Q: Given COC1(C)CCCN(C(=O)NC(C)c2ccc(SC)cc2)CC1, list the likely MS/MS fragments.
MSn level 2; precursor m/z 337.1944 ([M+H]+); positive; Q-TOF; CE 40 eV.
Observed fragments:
-----
83.086|62 (C6H11+)
95.086|36 (C7H11+)
102.056|22
103.055|55 (C8H7+)
104.063|111 (C8H8+)
112.113|142 (C7H14N+)
135.027|73 (C8H7S+)
136.035|306 (C8H8S+)
138.092|52 (C8H12NO+)
151.058|1000 (C9H11S+)
153.055|39
155.118|35 (C8H15N2O+)
-----
CCS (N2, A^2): 183.0
